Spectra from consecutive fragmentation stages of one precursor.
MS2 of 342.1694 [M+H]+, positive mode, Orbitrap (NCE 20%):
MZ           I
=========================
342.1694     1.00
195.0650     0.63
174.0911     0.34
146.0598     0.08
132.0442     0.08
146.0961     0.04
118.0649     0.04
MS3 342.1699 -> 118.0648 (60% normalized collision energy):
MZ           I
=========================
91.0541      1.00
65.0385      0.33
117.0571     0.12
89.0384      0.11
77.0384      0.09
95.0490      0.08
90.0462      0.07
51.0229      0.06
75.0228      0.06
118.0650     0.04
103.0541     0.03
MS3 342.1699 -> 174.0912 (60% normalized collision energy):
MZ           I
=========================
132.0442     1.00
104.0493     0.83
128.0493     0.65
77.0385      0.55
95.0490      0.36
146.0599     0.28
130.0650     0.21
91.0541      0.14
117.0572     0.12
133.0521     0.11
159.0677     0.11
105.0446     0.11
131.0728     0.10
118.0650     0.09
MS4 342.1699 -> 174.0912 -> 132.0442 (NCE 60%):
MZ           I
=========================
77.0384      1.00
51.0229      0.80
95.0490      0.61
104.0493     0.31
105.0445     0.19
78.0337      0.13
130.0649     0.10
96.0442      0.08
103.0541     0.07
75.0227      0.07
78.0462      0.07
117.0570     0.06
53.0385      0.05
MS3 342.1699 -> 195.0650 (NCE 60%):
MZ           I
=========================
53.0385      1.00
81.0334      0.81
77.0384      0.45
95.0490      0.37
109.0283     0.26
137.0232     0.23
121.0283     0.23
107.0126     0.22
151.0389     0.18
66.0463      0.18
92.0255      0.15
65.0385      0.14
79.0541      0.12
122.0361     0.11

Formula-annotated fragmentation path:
C20H24NO4+ -(C12H16O4)-> C8H8N+
C20H24NO4+ -(C9H12O3)-> C11H12NO+ -(C3H6)-> C8H6NO+
C20H24NO4+ -(C10H13N)-> C10H11O4+
Q: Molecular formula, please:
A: C20H23NO4
Q: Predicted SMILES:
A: COc1cc(C(=O)N2c3ccccc3CCC2C)cc(OC)c1OC
